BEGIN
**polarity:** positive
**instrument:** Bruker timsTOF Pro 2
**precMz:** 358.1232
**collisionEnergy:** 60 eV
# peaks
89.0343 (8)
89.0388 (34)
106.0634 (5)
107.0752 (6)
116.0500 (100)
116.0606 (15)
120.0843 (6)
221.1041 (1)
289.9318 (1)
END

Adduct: [M+H]+
Neutral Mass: 357.1147
Formula: C18H19N3O3S
Precursor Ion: C18H20N3O3S+
Fragments: 116.0500 C8H6N+; 106.0634 C7H8N+; 89.0388 C7H5+
Smiles: Cc1ccccc1NC(=O)CN(C)S(=O)(=O)Cc1ccc(C#N)cc1
